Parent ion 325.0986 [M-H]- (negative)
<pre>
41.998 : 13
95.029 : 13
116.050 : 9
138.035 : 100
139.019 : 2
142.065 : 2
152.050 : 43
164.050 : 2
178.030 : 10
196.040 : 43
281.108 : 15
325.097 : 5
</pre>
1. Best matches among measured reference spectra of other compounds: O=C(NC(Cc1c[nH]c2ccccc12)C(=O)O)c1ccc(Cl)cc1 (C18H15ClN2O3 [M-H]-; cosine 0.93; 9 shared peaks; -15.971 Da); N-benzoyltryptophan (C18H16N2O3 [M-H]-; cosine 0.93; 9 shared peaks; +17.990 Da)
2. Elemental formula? C18H15FN2O3
3. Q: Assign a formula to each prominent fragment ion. 281.108 C17H14FN2O-, 196.040 C12H6NO2-, 116.050 C8H6N-, 95.029 C6H4F-, 41.998 CNO-
4. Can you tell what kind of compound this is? Benzenoids > Benzene and substituted derivatives > Benzoic acids and derivatives
5. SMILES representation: O=C(NC(Cc1c[nH]c2ccccc12)C(=O)O)c1ccc(F)cc1
6. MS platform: Orbitrap ID-X
7. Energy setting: NCE 30%
